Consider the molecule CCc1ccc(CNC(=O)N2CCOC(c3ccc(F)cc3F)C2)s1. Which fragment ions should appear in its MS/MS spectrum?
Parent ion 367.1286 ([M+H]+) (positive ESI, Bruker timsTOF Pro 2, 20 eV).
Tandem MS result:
- 72.045 10% [C3H6NO+]
- 125.042 20% [C7H9S+]
- 200.089 3% [C10H12F2NO+]
- 226.068 100%
- 255.095 21%
CCS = 186.6
